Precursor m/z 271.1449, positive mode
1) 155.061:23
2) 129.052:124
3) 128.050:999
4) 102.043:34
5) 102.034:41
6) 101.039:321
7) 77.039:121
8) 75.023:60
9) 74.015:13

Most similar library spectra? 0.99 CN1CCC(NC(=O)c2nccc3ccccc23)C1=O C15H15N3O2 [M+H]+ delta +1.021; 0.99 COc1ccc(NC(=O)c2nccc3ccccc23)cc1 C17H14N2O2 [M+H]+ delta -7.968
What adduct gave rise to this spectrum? [M+H]+
Suggest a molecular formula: C16H18N2O2
Main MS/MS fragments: 128.050 C9H6N+; 77.039 C6H5+
Degrees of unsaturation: 9
Functional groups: amide; benzene ring; pyridine; morpholine
Translate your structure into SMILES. CC1COCC(C)N1C(=O)c1nccc2ccccc12
Instrument: Bruker timsTOF Pro 2
Energy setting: 60 eV
Collision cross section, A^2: 160.9
